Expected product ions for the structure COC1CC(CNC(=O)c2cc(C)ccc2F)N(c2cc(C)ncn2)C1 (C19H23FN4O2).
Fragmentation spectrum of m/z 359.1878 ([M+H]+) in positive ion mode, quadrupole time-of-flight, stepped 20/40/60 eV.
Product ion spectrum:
93.0450   2.7
122.0722   2.1
134.0720   15.2
137.0405   37.0
166.0981   4.5
174.1034   28.9
206.1297   18.0
327.1627   4.2
359.1885   100.0
CCS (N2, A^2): 186.0
